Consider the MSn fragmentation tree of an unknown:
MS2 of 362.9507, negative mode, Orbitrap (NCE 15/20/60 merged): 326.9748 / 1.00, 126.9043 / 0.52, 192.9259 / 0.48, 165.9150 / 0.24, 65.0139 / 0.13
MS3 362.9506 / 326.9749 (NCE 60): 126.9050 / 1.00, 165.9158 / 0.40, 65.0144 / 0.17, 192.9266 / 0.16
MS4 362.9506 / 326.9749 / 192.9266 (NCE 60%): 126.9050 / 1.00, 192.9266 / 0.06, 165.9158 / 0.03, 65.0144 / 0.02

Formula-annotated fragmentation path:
C10H9ClIN4O-, minus ClH gives C10H8IN4O-, minus C7H6N2O gives C3H2IN2-
1. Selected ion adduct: [M+Cl]-
2. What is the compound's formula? C10H9IN4O
3. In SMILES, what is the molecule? O=C(NCc1ccccn1)c1[nH]ncc1I
4. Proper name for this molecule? 4-iodo-N-(2-pyridinylmethyl)-1H-pyrazole-3-carboxamide
